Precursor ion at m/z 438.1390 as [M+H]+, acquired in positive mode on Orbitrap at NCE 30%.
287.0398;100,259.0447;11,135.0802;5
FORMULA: C22H20FN5O2S
FRAGMENTS: 287.0398 C13H8FN4OS+, 259.0447 C12H8FN4S+, 135.0802 C9H11O+
RDBE: 15
SMILES: COc1ccccc1CCNC(=O)CSc1nnc2ccc(-c3ccc(F)cc3)nn12
